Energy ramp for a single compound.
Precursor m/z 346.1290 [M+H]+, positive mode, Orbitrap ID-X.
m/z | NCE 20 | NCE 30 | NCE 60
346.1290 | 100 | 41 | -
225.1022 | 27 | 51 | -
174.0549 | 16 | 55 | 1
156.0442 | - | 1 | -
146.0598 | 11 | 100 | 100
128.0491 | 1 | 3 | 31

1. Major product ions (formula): 225.1022 C14H13N2O+, 128.0491 C9H6N+
2. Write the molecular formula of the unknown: C19H15N5O2
3. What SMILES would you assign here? c12ccccc1c(C(=O)N1CCC(Oc3nccnc3C#N)C1)ncc2
